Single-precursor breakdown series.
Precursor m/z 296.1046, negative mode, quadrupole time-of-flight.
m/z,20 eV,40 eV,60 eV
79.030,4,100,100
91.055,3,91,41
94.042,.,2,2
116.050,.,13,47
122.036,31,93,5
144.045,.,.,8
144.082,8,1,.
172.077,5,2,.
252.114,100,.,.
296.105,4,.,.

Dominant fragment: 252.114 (C15H14N3O-) at low energy, 79.030 (C4H3N2-) at high energy.
What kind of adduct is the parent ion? [M-H]-. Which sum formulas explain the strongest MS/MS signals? 252.114 C15H14N3O-, 122.036 C5H4N3O-, 116.050 C8H6N-, 91.055 C7H7-, 79.030 C4H3N2-. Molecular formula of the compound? C16H15N3O3. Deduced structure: O=C(O)c1nccnc1C(=O)NC1CCCc2ccccc21.
